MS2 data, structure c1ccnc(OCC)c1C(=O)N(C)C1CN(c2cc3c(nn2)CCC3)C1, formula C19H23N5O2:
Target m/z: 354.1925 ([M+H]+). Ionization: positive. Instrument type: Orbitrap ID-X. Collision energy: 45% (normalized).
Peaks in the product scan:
[122.0231,44]
[140.0337,24]
[148.0864,23]
[150.0546,146]
[168.0655,32]
[174.1024,999] "C10H12N3+"
[205.1449,193] "C11H17N4+"
[326.1620,43] "C17H20N5O2+"
[354.1935,64] "C19H24N5O2+"
